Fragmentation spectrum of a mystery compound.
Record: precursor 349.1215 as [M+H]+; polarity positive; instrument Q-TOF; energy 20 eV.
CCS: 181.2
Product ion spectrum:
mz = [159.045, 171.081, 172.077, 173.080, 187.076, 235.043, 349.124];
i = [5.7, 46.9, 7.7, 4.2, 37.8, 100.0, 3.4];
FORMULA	C17H20N2O4S
SMILES	CCOc1ccc(S(=O)(=O)NC2CC(=O)N(C)C2)c2ccccc12
